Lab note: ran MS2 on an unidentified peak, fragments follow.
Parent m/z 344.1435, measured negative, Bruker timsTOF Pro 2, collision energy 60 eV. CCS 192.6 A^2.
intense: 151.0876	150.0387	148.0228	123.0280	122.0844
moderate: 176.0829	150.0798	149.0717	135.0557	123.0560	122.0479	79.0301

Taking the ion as [M-H]-, the neutral mass is 344.1435 + 1.0073 = 345.1508 Da.
59 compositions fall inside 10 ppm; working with C18H23N3O2S (-0.9 ppm; RDBE 9).
Candidate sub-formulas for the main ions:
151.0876 C8H11N2O-, loss of C10H11NOS
150.0387 C8H8NS-, loss of C10H14N2O2
148.0228 C8H6NS-, loss of C10H16N2O2
123.0280 C7H7S-, loss of C11H15N3O2
122.0844 C7H10N2-, loss of C11H12NO2S
Annotated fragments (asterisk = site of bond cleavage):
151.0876 *c1c(C)nc(C(C)C)[nH]c1=O
Solution: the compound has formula C18H23N3O2S and SMILES CSc1cc(C)ccc1CNC(=O)c1c(C)nc(C(C)C)[nH]c1=O.
